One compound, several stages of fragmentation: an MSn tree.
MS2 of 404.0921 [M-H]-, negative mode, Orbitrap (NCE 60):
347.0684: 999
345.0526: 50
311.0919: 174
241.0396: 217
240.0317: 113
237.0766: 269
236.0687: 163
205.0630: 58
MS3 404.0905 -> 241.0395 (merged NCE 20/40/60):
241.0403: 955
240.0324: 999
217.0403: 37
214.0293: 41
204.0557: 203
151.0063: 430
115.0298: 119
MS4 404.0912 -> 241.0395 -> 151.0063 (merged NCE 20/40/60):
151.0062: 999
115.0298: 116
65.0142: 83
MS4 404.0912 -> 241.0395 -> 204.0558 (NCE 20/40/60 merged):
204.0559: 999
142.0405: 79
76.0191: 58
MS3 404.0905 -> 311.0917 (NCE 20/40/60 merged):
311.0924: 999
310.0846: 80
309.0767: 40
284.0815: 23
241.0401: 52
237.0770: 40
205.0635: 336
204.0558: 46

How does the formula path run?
C21H15ClN5O2- -(C7H12ClO2)-> C14H3N5-
C21H15ClN5O2- -(C2H4ClNO)-> C19H11N4O-
{"formula": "C21H16ClN5O2", "name": "4-{2-[(4-CHLOROPHENYL)AMINO]-1H-1,3-BENZODIAZOLE-5-CARBONYL}-N-METHYLPYRIDINE-2-CARBOXAMIDE", "smiles": "C(=O)(NC)c1cc(C(=O)c2ccc3nc(Nc4ccc(Cl)cc4)[nH]c3c2)ccn1"}
